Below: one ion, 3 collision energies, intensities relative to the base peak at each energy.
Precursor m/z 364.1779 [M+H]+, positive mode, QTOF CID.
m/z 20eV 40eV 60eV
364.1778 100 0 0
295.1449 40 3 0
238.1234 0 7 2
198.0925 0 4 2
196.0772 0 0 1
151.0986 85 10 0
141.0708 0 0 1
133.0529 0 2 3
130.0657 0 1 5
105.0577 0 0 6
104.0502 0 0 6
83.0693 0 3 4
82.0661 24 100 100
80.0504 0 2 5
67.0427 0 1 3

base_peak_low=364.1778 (C20H22N5O2+); base_peak_high=82.0661 (C5H8N+)
Question: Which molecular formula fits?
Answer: C20H21N5O2
Question: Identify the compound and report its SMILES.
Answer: O=C(CN1CCC(n2cncn2)C1)Nc1ccc(Oc2ccccc2)cc1
Question: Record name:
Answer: N-(4-phenoxyphenyl)-2-[3-(1H-1,2,4-triazol-1-yl)pyrrolidin-1-yl]acetamide
